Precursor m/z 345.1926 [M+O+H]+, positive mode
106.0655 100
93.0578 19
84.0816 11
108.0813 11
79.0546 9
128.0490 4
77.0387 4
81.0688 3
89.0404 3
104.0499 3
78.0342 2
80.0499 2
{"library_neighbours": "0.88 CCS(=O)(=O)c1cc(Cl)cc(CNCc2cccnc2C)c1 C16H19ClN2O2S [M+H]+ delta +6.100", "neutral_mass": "328.1899", "candidate_formulas": "C18H24N4O2 (+1.5 ppm), C13H25ClN8 (+4.1 ppm), C17H28O6 (+5.5 ppm), C16H23F3N4 (+8.9 ppm); 30 CHNOPSFCl formulas within 10 ppm", "formula": "C18H24N4O2", "smiles": "Cc1ncccc1CN1CCCCC1c1nnc(C2CCCO2)o1", "instrument": "Bruker timsTOF Pro 2", "collision_energy": "60 eV", "ccs": "175.0"}
